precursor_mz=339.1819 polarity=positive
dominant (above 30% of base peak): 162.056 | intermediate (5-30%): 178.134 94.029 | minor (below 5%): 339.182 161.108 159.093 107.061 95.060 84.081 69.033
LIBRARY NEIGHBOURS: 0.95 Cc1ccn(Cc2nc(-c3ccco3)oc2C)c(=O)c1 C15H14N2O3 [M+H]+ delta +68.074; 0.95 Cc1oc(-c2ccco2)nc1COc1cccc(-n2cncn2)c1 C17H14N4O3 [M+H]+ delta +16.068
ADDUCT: [M+H]+
CANDIDATE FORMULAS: C10H24FN8O2P (+0.7 ppm), C19H22N4O2 (+1.0 ppm), C17H21F3N4 (+8.3 ppm), C7H19F5N10 (+9.4 ppm); 39 CHNOPSFCl formulas within 10 ppm
FORMULA: C19H22N4O2
PRECURSOR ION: C19H23N4O2+
SMILES: Cc1oc(-c2ccco2)nc1CN1CCC(CNc2ccccn2)C1
INSTRUMENT: Bruker timsTOF Pro 2
COLLISION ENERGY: 40 eV
CCS: 176.2
